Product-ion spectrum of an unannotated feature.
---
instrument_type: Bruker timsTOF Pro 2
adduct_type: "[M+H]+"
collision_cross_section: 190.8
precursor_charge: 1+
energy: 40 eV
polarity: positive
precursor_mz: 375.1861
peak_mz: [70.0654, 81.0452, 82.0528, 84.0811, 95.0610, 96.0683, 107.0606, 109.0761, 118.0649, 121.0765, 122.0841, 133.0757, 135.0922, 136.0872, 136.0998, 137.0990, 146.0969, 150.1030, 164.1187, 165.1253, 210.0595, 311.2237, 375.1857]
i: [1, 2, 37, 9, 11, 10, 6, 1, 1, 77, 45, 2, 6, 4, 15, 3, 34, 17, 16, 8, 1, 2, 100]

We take [M+H]+, so the intact neutral weighs 375.1861 - 1.0073 = 374.1788 Da.
Of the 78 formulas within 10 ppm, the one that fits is C19H26N4O2S (+3.1 ppm, RDBE 9).
Main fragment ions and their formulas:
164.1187 C9H14N3+, loss of C10H13NO2S
150.1030 C8H12N3+, loss of C11H15NO2S
146.0969 C10H12N+, loss of C9H15N3O2S
136.0998 C8H12N2+, loss of C11H15N2O2S
122.0841 C7H10N2+, loss of C12H17N2O2S
121.0765 C7H9N2+, loss of C12H18N2O2S
82.0528 C4H6N2+, loss of C15H21N2O2S
The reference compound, CN1CCCc2ccc(S(=O)(=O)N(C)CC3CCc4nccn4C3)cc21, has the formula C19H26N4O2S.
